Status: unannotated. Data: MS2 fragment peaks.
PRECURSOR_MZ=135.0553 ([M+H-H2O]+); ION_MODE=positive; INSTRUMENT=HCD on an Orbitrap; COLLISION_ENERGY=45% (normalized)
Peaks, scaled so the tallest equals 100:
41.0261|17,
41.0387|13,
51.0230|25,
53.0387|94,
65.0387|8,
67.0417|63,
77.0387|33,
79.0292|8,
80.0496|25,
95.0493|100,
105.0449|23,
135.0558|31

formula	C7H8N2O2
smiles	O=C(O)c1n[nH]c2c1CCC2
